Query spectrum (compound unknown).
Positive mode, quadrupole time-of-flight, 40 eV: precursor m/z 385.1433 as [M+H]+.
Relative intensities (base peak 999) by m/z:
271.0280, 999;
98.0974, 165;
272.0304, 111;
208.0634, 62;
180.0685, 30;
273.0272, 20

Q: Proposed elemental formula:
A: C20H21ClN4O2
Q: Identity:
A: 1-[1-(4-chlorophenyl)-5-(furan-2-yl)-1H-pyrazole-3-carbonyl]-2-methylpiperidin-4-amine
Q: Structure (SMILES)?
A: CC1CC(N)CCN1C(=O)c1cc(-c2ccco2)n(-c2ccc(Cl)cc2)n1
